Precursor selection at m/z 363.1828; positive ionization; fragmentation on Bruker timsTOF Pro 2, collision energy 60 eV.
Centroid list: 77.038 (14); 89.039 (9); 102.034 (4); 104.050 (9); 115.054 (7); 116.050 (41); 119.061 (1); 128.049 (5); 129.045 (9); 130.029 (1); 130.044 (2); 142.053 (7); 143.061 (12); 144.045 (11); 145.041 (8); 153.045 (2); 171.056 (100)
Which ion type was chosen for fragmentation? [M+H]+. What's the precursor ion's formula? C21H23N4O2+. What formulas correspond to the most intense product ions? 171.056 C10H7N2O+, 145.041 C8H5N2O+, 144.045 C9H6NO+, 143.061 C9H7N2+, 116.050 C8H6N+, 104.050 C7H6N+, 89.039 C7H5+, 77.038 C6H5+. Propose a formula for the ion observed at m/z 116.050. C8H6N+. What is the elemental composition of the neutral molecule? C21H22N4O2. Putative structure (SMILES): O(C)c1ccccc1N1CCN(C(=O)c2cnn(-c3ccccc3)c2)CC1.
